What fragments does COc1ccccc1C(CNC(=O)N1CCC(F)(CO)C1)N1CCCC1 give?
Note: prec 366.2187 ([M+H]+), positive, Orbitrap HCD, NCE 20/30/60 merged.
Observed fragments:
+++, 30-100% | 73.0444; 146.0611; 176.0707; 295.1455
++, 5-30% | 55.0540; 83.0487; 85.0444; 96.0440; 116.0502; 121.0645; 150.0914; 366.2179
